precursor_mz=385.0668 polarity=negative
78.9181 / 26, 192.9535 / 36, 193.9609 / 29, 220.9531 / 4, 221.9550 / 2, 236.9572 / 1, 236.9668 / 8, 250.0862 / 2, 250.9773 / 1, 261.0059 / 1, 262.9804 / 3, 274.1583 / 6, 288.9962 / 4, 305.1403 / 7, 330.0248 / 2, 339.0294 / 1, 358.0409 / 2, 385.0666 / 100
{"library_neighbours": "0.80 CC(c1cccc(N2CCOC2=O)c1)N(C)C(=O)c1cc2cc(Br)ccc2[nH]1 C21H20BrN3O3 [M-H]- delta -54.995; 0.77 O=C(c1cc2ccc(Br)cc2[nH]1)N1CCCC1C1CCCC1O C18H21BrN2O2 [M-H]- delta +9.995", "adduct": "[M-H]-", "neutral_mass": "386.0742", "formula": "C18H19BrN4O", "diagnostic_ions": "78.9181 = bromide", "rdbe": "11", "groups": "amide, benzene ring, indole, pyrrolidine, pyrazole, aryl bromide", "smiles": "Cc1nn(C)cc1C1CCCN1C(=O)c1cc2c(Br)cccc2[nH]1", "instrument": "Bruker timsTOF Pro 2", "collision_energy": "40 eV", "ccs": "194.6"}
